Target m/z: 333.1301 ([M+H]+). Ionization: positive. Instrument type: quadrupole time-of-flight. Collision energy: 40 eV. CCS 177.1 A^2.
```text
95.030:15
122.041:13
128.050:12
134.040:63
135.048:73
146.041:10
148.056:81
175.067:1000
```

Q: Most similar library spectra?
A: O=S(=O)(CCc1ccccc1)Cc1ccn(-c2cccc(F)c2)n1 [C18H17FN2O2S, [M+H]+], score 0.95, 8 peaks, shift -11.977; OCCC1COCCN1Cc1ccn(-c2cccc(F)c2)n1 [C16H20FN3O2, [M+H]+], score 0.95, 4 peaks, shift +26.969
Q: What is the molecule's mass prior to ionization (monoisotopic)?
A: 332.1219
Q: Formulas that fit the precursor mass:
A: C9H17ClN10O2 (+1.1 ppm), C11H25O9P (-2.4 ppm), C15H17FN6S (+2.6 ppm), C9H22ClFN6O2S (+9.3 ppm); 71 CHNOPSFCl formulas within 10 ppm
Q: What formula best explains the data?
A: C15H17FN6S
Q: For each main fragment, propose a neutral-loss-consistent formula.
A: 175.067 C10H8FN2+
Q: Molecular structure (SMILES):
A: CC(C)n1c(N)nnc1SCc1ccn(-c2cccc(F)c2)n1
